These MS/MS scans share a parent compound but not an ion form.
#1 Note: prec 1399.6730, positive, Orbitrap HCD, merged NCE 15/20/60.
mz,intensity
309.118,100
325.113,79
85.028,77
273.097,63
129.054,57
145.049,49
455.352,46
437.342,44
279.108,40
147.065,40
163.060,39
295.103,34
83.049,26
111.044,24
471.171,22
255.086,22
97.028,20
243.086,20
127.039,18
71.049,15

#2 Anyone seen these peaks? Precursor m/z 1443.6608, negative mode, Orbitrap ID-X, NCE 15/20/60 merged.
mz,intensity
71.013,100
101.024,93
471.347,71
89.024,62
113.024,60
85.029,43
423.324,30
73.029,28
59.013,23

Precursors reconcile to 1398.6657 from 1399.6730 as [M+H]+, 1398.6626 from 1443.6608 as [M+HCOO]-.
Q: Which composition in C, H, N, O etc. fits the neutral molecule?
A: C65H106O32
Q: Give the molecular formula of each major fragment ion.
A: from the [M+H]+ precursor, 325.113 C12H21O10+; 309.118 C12H21O9+; 145.049 C6H9O4+; 129.054 C6H9O3+; 85.028 C4H5O2+
Q: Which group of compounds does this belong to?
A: Lipids and lipid-like molecules > Prenol lipids
Q: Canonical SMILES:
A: OC1C(O)C(CO)OC(OCC2OC(OC(=O)C34CCC(C)(C)CC3C3=CCC5C6(C)CCC(OC7OCC(O)C(O)C7OC7OC(C)C(O)C(OC8OC(CO)C(OC9OC(CO)C(O)C(O)C9O)C(O)C8O)C7O)C(C)(CO)C6CCC5(C)C3(C)CC4)C(O)C(O)C2O)C1O
Q: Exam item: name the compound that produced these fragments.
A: Macranthoidin B
